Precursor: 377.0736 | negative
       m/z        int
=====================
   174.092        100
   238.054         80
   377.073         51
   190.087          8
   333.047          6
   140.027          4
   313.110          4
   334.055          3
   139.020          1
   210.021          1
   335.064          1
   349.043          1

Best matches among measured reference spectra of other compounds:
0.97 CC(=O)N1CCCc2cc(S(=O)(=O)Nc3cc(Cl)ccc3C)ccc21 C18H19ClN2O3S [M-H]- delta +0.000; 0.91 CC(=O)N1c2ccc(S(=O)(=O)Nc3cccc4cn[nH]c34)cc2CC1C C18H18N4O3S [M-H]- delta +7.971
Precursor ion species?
[M-H]-
Which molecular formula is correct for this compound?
C18H19ClN2O3S
Annotated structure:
c1cc(S(=O)(=O)Nc2cccc(Cl)c2C)cc2c1N(C(C)=O)CCC2
Which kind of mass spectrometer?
Bruker timsTOF Pro 2
Which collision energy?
40 eV
CCS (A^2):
188.6
